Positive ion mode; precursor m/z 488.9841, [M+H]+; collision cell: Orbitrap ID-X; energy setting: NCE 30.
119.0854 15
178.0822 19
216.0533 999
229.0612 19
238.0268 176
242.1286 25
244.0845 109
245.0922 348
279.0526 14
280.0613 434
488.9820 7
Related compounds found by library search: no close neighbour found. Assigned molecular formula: C19H15Cl3N2O5S. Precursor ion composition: C19H16Cl3N2O5S+. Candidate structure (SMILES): O=C(O)c1cc2c(Cl)c(N3CCN(S(=O)(=O)c4c(Cl)cccc4Cl)CC3)ccc2o1. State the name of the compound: Vonafexor.
